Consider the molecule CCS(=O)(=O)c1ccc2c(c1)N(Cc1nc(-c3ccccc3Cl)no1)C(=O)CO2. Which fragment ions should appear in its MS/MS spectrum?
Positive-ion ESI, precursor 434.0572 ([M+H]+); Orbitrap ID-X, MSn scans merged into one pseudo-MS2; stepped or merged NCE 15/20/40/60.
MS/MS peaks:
up to 5%:
50.015 52.031 76.031 [C6H4+] 105.057 [C7H7N+] 199.042 [C9H11O3S+] 434.057 [C19H17ClN3O5S+]
5 to 30%:
78.046 [C6H6+] 104.049 [C7H6N+] 106.041 282.043 [C15H9ClN3O+]
over 30%:
133.052 198.022 [C8H8NO3S+] 226.053 [C10H12NO3S+] 254.048 [C11H12NO4S+]
